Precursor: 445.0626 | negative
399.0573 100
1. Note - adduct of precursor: [M+HCOO]-
2. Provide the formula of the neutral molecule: C20H17ClN2O3S
3. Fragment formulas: 399.0573 C20H16ClN2O3S-
4. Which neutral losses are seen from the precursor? CH2O2 (formic acid from the adduct) to 399.0573
5. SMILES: O=C(Nc1ccc(Cl)c(N2CCCS2(=O)=O)c1)c1cccc2ccccc12
6. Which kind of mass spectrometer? Orbitrap ID-X
7. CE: 20% (normalized)
